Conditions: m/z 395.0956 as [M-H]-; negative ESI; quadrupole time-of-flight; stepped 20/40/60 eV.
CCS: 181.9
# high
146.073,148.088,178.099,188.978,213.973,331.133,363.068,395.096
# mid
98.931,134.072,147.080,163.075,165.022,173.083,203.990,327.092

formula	C17H21ClN4O3S
smiles	COC1CC(c2nc(C3CC3)n[nH]2)N(S(=O)(=O)c2c(C)cccc2Cl)C1
